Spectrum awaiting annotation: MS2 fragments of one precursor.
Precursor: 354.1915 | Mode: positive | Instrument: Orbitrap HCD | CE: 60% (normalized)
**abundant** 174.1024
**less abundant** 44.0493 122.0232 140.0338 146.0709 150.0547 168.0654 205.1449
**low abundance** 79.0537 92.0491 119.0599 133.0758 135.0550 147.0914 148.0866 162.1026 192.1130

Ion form [M+H]+; neutral M computed as 354.1915 - 1.0073 = 353.1842.
At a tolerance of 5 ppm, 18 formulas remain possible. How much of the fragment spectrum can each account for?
C14H24ClN9 -0.3 ppm, 81%
C18H27NO6 +1.1 ppm, 31%
C19H23N5O2 -2.7 ppm, 88%
C10H25FN9O2P -3.0 ppm, 65%
C17H22F3N5 +4.2 ppm, 78%
Given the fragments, C19H23N5O2 is the most plausible formula (-2.7 ppm; RDBE 11).
Proposed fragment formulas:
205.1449 C11H17N4+, loss of C8H7NO2
174.1024 C10H12N3+, loss of C9H12N2O2
150.0547 C8H8NO2+, loss of C11H16N4
146.0709 C8H8N3+, loss of C11H16N2O2
122.0232 C6H4NO2+, loss of C13H20N4
Formula C19H23N5O2 - structure CCOc1ncccc1C(=O)N(C)C1CN(c2cc3c(nn2)CCC3)C1.
